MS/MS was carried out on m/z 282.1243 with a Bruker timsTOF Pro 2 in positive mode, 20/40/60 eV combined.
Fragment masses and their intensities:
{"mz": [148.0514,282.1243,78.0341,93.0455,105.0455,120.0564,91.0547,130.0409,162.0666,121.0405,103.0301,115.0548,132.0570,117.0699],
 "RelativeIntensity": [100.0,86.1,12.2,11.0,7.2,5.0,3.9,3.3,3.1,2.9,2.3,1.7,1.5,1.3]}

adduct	[M+H]+
neutral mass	281.1164
precursor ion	C16H16N3O2+
fragments	162.0666 C8H8N3O+, 148.0514 C7H6N3O+, 130.0409 C7H4N3+, 120.0564 C6H6N3+, 91.0547 C7H7+
diagnostic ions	91.0547 = benzyl/tropylium
formula	C16H15N3O2
rdbe	11
groups	alcohol, benzene ring, pyridine, pyrimidine
smiles	O=c1c2ccncc2ncn1CC(O)Cc1ccccc1
name	3-(2-hydroxy-3-phenylpropyl)-3H,4H-pyrido[3,4-d]pyrimidin-4-one
